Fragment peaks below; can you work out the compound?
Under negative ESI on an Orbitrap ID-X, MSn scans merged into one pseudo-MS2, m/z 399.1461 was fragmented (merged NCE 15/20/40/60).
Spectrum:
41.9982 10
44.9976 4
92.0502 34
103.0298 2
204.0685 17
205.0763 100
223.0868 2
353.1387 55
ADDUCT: [M+HCOO]-
PRECURSOR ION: C23H19N4O3-
FORMULA: C22H18N4O
GROUPS: amide; benzene ring; pyridine
NAME: 2-(pyridin-2-yl)-N-[2-(pyridin-4-yl)ethyl]quinoline-4-carboxamide
SMILES: O=C(NCCc1ccncc1)c1cc(-c2ccccn2)nc2ccccc12
